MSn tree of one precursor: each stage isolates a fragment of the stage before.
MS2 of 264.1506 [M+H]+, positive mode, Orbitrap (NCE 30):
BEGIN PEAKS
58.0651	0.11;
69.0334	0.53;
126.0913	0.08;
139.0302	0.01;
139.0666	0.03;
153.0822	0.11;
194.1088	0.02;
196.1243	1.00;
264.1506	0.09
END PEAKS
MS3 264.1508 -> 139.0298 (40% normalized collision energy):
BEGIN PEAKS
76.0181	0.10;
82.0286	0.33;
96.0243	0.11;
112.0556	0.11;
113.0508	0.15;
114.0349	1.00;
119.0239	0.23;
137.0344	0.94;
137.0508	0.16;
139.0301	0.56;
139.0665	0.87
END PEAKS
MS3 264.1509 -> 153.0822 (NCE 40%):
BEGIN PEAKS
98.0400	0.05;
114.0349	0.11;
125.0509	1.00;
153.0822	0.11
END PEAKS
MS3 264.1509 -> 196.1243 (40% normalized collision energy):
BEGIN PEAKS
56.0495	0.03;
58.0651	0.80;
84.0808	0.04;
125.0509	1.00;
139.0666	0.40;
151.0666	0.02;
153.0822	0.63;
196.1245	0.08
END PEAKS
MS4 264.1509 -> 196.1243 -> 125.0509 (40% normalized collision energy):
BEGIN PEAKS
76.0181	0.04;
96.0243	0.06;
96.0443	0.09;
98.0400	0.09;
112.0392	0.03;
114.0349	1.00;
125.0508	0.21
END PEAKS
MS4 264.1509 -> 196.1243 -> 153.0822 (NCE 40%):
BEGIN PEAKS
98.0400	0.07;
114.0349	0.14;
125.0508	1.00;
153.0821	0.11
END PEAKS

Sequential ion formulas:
C14H19FN3O+ -(C6H9NO)-> C8H10FN2+
C14H19FN3O+ -(C4H4O)-> C10H15FN3+ -(C4H9N)-> C6H6FN2+
C14H19FN3O+ -(C4H4O)-> C10H15FN3+ -(C2H5N)-> C8H10FN2+
Formula: C14H18FN3O. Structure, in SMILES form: O=C(C1CC1)N1CCCN(c2cccc(F)n2)CC1.
